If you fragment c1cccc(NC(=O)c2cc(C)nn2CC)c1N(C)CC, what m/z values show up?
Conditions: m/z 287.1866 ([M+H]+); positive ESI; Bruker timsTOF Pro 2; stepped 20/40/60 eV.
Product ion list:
109.0401 999 C5H5N2O+
133.0766 132 C8H9N2+
137.0716 823 C7H9N2O+
149.1078 23 C9H13N2+
177.1030 22 C10H13N2O+
241.1448 30 C14H17N4+
269.1764 54 C16H21N4+
287.1870 659 C16H23N4O+
Ion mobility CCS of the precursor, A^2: 171.5
